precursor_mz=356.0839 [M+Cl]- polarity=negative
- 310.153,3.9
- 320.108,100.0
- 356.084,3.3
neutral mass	321.1147
candidate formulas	C15H19N3O3S (-0.7 ppm), C18H15F4N (+1.4 ppm), C12H17F2N3O5 (+2.7 ppm); 27 CHNOPSFCl formulas within 5 ppm
formula	C15H19N3O3S
fragments	320.108 C15H18N3O3S-
groups	amide, sulfonamide, benzene ring, indole, piperidine
smiles	O=C(NC1CCCN(S(C)(=O)=O)C1)c1cc2ccccc2[nH]1
instrument	Orbitrap ID-X
collision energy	20% (normalized)
